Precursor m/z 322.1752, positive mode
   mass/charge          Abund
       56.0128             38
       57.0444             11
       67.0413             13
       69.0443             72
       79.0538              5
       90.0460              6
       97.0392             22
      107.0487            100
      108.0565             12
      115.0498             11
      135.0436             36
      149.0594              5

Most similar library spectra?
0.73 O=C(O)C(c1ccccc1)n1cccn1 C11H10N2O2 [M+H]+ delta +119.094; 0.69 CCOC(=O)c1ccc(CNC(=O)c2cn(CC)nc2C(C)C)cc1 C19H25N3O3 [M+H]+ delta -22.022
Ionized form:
[M+H]+
Candidate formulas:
C10H24N7O3P (+0.3 ppm), C14H25F2N3OS (-2.2 ppm), C16H23N3O4 (-2.9 ppm), C16H29ClFNS (-4.4 ppm); 12 CHNOPSFCl formulas within 5 ppm
What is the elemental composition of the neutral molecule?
C16H23N3O4
Q: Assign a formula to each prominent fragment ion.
135.0436 C8H7O2+, 107.0487 C7H7O+, 97.0392 C4H5N2O+, 69.0443 C3H5N2+, 67.0413 C4H5N+
Any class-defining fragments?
107.0487 = hydroxybenzyl
In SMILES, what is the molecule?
COc1cc(CNC(C)(C)CO)ccc1OCc1nc(C)no1
Instrument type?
Orbitrap ID-X
Collision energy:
NCE 60
